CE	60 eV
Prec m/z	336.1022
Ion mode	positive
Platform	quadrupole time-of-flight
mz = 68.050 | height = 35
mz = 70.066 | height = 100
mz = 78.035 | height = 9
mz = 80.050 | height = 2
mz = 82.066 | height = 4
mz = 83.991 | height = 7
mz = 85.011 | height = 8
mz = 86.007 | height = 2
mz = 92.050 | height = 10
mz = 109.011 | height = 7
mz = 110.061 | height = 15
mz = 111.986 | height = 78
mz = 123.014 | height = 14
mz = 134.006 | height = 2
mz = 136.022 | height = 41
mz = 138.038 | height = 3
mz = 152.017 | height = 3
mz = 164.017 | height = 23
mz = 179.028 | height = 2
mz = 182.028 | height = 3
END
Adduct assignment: [M+H]+
What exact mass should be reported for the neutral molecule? 335.0940
Parent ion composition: C15H18N3O4S+
Major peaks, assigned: 136.022 C7H6NS+, 111.986 C4H2NOS+, 70.066 C4H8N+
Peak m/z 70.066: C4H8N+
Neutral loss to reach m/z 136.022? C8H12N2O4
Diagnostic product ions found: 70.066 = pyrrolinium (proline/pyrrolidine immonium)
Based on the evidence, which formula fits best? C15H17N3O4S
Ring/double-bond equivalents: 9
What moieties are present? carboxylic acid; amide; pyrrolidine; thiazole
Q: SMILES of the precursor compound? Cc1noc(C)c1CC(=O)N1CCCC1c1nc(C(=O)O)cs1
